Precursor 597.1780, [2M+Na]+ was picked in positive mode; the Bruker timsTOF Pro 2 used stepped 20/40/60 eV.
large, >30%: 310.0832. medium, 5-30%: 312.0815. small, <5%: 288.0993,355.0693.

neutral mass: 287.0940
formula: C11H17N3O4S
precursor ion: C22H34N6NaO8S2+
smiles: Cc1cc(C(=O)N2CCCC(NS(C)(=O)=O)C2)no1
